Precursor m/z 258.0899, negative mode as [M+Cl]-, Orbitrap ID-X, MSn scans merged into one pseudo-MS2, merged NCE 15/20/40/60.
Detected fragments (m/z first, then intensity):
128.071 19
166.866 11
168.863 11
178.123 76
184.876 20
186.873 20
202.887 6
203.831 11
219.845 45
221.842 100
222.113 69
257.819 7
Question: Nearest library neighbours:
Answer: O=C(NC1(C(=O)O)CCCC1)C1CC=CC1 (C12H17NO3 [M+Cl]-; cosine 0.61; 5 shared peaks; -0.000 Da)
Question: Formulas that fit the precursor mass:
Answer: C10H19F2NS (-0.6 ppm), C12H17NO3 (-1.5 ppm), C7H18ClN5O (+2.3 ppm), C6H18N5O2P (+3.1 ppm)
Question: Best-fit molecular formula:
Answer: C12H17NO3
Question: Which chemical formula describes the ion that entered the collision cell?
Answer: C12H17ClNO3-
Question: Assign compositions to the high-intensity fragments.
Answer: 222.113 C12H16NO3-; 178.123 C11H16NO-; 128.071 C6H10NO2-
Question: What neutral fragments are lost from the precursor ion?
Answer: ClH (hydrogen chloride) to 222.113
Question: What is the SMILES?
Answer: C(=O)(C1CC=CC1)N1CCCC(C(=O)O)C1
Question: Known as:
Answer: 1-(cyclopent-3-ene-1-carbonyl)piperidine-3-carboxylic acid
